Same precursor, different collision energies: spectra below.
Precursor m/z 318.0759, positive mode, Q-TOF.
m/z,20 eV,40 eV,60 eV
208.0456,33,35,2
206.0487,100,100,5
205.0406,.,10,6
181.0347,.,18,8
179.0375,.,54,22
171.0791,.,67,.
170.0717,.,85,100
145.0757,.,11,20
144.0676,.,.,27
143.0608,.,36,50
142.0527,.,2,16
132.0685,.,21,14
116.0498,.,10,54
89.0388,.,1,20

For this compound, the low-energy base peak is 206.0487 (C10H9ClN3+) and the high-energy base peak is 170.0717 (C10H8N3+).
Question: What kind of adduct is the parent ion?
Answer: [M+H]+
Question: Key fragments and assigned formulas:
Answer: 206.0487 C10H9ClN3+; 170.0717 C10H8N3+; 143.0608 C9H7N2+; 142.0527 C9H6N2+; 132.0685 C8H8N2+; 89.0388 C7H5+
Question: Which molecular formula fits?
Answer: C14H12ClN5O2
Question: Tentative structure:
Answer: Cc1ccc(CNC(=O)c2ccon2)c(-n2cc(Cl)cn2)n1
